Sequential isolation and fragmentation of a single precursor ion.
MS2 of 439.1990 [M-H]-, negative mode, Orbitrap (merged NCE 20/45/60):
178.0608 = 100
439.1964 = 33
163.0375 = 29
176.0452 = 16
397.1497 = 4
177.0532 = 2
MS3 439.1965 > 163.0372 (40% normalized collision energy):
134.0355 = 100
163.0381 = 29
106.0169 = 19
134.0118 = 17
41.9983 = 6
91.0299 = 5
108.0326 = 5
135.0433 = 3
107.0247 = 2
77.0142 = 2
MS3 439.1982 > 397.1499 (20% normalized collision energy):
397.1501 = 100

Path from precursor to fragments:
C23H27N4O5- -(C3H6)-> C20H21N4O5-
So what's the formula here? C23H28N4O5. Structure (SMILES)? CCCCOC(=O)c1ccc(NC(=O)c2cc3c(=O)n(C)c(=O)n(C)c3n2CCC)cc1.
